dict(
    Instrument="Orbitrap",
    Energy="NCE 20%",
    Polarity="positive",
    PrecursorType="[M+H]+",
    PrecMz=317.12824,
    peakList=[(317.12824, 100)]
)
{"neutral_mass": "316.1212", "formula": "C20H16N2O2"}
